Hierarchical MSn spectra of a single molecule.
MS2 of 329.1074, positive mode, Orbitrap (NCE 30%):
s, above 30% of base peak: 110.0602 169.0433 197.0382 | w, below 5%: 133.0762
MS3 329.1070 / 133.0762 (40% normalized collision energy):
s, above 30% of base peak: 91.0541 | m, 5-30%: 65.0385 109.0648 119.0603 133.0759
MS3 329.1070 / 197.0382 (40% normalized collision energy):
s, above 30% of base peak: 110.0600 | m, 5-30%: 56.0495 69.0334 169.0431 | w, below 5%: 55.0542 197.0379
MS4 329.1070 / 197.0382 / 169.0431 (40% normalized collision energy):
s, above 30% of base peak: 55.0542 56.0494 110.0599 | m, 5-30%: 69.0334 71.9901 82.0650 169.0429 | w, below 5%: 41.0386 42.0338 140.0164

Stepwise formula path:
C16H17N4O2S+, minus C8H8N2O2S gives C8H9N2+
{"adduct": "[M+H]+", "formula": "C16H16N4O2S", "smiles": "Cc1ccc(-c2noc(CSc3nc(=O)c(C)c(C)[nH]3)n2)cc1"}
